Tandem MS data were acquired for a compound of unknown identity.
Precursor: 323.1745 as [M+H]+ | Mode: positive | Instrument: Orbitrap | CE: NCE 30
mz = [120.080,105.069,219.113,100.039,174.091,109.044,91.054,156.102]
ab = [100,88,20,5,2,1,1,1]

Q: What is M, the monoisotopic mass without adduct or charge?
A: 322.1681
Q: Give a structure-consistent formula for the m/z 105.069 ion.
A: C8H9+
Q: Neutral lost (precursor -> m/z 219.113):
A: C8H8
Q: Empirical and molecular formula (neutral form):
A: C20H22N2O2
Q: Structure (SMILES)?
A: Cc1ccc(N2CC(C(=O)NC(C)c3ccccc3)CC2=O)cc1
